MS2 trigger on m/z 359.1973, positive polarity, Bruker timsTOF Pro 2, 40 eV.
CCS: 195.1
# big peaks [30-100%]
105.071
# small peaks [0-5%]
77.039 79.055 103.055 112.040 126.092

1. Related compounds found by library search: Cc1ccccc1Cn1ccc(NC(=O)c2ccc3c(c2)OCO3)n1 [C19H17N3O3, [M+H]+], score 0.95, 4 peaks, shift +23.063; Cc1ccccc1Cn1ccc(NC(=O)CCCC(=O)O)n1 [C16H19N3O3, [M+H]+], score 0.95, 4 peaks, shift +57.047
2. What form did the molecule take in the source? [M+H]+
3. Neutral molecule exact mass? 358.1893
4. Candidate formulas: C20H32ClFS (+0.8 ppm), C20H26N2O4 (+2.1 ppm), C12H30N4O6S (+4.0 ppm), C15H26F4N2O3 (+5.8 ppm); 54 CHNOPSFCl formulas within 10 ppm
5. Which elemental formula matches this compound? C20H26N2O4
6. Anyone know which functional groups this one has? carboxylic acid, amide, lactam, benzene ring
7. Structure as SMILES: Cc1ccc(CN2CC(C(=O)NC3CCC(C(=O)O)CC3)CC2=O)cc1
